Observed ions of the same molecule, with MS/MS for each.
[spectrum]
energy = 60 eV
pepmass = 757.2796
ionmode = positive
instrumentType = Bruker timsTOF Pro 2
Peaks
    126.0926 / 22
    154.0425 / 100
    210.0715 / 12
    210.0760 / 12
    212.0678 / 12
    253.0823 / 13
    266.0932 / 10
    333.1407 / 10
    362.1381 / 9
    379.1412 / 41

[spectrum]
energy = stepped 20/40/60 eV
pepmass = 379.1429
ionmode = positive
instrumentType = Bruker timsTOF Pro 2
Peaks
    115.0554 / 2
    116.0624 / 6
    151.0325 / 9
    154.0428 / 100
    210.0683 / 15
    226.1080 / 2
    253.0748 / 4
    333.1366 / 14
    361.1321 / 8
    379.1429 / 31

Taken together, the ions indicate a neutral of 378.1362 from 757.2796 as [2M+H]+, 378.1356 from 379.1429 as [M+H]+.
{"formula": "C19H23ClN2O4", "fragments": "from the [M+H]+ precursor, 361.1321 C19H22ClN2O3+, 333.1366 C18H22ClN2O2+, 210.0683 C11H13ClNO+, 154.0428 C8H9ClN+, 151.0325 C9H8Cl+", "smiles": "CN1C(=O)CC(C(=O)NC2CCC(C(=O)O)CC2)C1c1cccc(Cl)c1", "name": "4-[2-(3-chlorophenyl)-1-methyl-5-oxopyrrolidine-3-amido]cyclohexane-1-carboxylic acid"}
